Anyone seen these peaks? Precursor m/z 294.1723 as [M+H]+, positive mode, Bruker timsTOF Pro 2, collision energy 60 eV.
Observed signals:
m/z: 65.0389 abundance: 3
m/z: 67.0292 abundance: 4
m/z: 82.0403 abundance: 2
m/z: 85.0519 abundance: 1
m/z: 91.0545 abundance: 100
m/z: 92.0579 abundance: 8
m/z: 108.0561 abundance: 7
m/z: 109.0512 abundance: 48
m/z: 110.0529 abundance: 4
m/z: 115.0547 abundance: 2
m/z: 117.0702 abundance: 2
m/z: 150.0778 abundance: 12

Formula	C17H19N5
Name	5-methyl-N-[(1R,2S)-2-phenylcyclopentyl]-[1,2,4]triazolo[1,5-a]pyrimidin-7-amine
Smiles	Cc1cc(NC2CCCC2c2ccccc2)n2ncnc2n1
